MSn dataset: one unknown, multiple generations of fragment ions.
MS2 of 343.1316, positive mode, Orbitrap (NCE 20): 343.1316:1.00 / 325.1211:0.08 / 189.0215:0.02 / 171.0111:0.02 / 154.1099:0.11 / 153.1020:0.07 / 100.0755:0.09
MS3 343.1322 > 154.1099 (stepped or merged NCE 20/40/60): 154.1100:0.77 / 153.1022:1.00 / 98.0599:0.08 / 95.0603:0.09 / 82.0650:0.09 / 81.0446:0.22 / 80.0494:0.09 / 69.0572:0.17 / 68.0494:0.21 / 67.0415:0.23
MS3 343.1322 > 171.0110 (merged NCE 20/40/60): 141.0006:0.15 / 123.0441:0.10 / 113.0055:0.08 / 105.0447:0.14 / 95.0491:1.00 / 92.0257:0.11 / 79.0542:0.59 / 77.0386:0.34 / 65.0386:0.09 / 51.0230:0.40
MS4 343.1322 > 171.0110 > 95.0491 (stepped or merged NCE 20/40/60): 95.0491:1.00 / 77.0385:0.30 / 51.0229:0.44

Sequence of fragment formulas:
C15H23N2O5S+ -(C7H9O4S)-> C8H14N2O+
C15H23N2O5S+ -(C8H16N2O2)-> C7H7O3S+ -(CO2S)-> C6H7O+
adduct: [M+H]+
formula: C15H22N2O5S
smiles: COc1ccccc1S(=O)(=O)N1CC(O)C(N2CCOCC2)C1
